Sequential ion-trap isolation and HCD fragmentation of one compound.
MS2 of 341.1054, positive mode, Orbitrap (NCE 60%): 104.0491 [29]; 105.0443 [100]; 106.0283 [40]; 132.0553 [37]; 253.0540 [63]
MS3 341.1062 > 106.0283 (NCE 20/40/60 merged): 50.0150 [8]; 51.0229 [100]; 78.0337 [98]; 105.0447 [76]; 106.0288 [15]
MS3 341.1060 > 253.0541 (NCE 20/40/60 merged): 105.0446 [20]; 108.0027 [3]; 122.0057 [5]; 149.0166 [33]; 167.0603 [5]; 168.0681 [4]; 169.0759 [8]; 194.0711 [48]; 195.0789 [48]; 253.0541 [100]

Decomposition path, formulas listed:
C17H17N4O2S+ -(C4H8O2)-> C13H9N4S+
{"adduct": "[M+H]+", "formula": "C17H16N4O2S", "smiles": "CCOC(=O)CSc1nnc(-c2cccnc2)n1-c1ccccc1"}
